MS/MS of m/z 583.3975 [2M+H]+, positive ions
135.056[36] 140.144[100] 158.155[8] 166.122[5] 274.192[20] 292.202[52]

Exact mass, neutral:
291.1947
What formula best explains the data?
C16H25N3O2
Please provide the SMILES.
N(Cc1cccnc1)C(=O)N1CCC(C(C)(C)C)C(O)C1
MS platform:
Bruker timsTOF Pro 2
Collision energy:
60 eV
Collision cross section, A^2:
230.2
